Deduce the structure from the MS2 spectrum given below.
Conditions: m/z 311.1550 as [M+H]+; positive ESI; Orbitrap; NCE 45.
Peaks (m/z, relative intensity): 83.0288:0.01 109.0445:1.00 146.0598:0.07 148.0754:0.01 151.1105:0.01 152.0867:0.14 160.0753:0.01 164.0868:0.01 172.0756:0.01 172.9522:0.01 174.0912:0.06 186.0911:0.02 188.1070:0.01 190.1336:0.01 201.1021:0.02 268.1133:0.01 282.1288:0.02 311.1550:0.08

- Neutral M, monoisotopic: 310.1481
- Precursor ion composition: C19H20FN2O+
- Top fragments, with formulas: 174.0912 C11H12NO+; 152.0867 C9H11FN+; 146.0598 C9H8NO+; 109.0445 C7H6F+
- m/z 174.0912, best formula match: C11H12NO+
- Going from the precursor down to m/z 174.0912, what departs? C8H8FN
- Substructure-indicative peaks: 109.0445 = fluorobenzyl
- Predicted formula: C19H19FN2O
- Double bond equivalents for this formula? 11
- Can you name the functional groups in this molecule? tertiary amine; benzene ring; piperidine; aryl fluoride
- Structure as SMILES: Fc1ccccc1CN1CCCC(c2nc3ccccc3o2)C1
